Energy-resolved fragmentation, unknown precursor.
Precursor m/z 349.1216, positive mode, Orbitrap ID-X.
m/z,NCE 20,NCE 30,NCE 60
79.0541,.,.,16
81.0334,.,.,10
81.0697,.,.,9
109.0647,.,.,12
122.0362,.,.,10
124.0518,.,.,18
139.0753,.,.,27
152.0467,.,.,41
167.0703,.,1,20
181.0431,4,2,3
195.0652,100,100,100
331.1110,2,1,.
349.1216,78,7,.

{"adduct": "[M+H]+", "fragments": "195.0652 C10H11O4+; 167.0703 C9H11O3+; 152.0467 C8H8O3+; 139.0753 C8H11O2+; 124.0518 C7H8O2+; 109.0647 C7H9O+", "formula": "C17H20N2O4S", "smiles": "COc1cc(C(=O)Nc2nc3c(s2)CCCC3)cc(OC)c1OC"}
